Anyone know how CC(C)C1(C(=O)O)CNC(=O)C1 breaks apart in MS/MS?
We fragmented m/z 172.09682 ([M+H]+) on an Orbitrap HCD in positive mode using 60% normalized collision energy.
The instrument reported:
high (over 30%):
41.03839 [C3H5+],55.05391 [C4H7+],69.06944 [C5H9+],84.04392 [C4H6NO+]
mid (5 to 30%):
43.05401 [C3H7+],55.01753 [C3H3O+],56.04915 [C3H6N+],69.03305 [C4H5O+],79.05377 [C6H7+],81.06947 [C6H9+],84.08035 [C5H10N+]
low (up to 5%):
43.01758 [C2H3O+],44.01280 [CH2NO+],53.03825 [C4H5+],59.04881 [C3H7O+],67.05383 [C5H7+],73.06441 [C4H9O+]
